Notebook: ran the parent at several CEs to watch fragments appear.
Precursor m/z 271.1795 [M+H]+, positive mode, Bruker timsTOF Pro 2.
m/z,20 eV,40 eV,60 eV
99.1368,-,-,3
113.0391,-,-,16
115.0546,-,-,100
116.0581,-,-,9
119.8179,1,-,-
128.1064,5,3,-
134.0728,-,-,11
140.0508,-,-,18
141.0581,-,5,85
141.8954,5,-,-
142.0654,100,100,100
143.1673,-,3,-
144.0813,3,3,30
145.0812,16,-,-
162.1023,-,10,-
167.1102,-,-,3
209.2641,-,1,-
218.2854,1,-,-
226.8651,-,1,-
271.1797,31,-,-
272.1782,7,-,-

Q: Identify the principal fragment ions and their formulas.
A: 144.0813 C10H10N+, 142.0654 C10H8N+, 141.0581 C10H7N+, 140.0508 C10H6N+, 113.0391 C9H5+
Q: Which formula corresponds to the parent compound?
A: C17H22N2O
Q: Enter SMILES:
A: c1ccnc2cccc(CN3CCC(C)CC3CO)c12
